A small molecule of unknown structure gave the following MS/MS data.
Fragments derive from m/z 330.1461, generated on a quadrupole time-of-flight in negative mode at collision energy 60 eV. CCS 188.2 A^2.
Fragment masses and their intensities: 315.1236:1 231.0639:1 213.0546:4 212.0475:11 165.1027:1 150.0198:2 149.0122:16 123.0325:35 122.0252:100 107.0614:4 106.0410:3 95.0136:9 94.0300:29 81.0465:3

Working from [M-H]-: M = 330.1461 + 1.0073 = 331.1534 Da.
Taking C17H21N3O4 from the 44 candidates at 10 ppm (+0.5 ppm error, RDBE 9).
Observed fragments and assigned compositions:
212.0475 C11H6N3O2-, loss of C6H14O2
149.0122 C7H3NO3-, loss of C10H17N2O
123.0325 C6H5NO2-, loss of C11H15N2O2
122.0252 C6H4NO2-, loss of C11H16N2O2
107.0614 C6H7N2-, loss of C11H13NO4
106.0410 C5H4N3-, loss of C12H16O4
94.0300 C5H4NO-, loss of C12H16N2O3
The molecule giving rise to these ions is COc1ccc(O)c(NC(=O)c2cnn(C3CCOCC3)c2C)c1 (C17H21N3O4).
